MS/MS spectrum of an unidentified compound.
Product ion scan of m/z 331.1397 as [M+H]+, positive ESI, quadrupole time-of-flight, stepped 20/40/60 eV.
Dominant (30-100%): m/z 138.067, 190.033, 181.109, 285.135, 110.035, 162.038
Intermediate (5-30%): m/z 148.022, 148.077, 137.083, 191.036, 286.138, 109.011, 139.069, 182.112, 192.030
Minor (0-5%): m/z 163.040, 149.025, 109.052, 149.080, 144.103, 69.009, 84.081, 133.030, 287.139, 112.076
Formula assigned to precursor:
C16H19N4O4+
Q: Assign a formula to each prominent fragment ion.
285.135 C15H17N4O2+; 181.109 C8H13N4O+; 148.077 C9H10NO+; 138.067 C6H8N3O+; 110.035 C4H4N3O+
Which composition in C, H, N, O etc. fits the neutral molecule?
C16H18N4O4
Double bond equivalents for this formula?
10
Predicted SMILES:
c1ccc2c(c1)C(C(=O)O)N(C(=O)c1nn(CC)nc1C)CCO2
